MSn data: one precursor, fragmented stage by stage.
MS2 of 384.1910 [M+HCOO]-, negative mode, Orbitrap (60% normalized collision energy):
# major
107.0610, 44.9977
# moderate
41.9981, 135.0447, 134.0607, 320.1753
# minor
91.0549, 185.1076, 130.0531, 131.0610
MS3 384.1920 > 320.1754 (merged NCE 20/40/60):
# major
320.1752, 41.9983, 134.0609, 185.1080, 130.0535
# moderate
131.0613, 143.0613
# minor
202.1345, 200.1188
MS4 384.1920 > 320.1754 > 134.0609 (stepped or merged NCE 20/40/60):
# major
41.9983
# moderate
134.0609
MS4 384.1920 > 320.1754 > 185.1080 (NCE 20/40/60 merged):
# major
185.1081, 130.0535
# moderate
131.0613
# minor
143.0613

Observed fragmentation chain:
C21H26N3O4- -(CH4O3)-> C20H22N3O- -(C12H14N2)-> C8H8NO-
C21H26N3O4- -(CH4O3)-> C20H22N3O- -(C8H9NO)-> C12H13N2-
FORMULA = C20H25N3O2
SMILES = Cc1ccc(C(=O)NCCCCCC(=O)Nc2ccccc2N)cc1
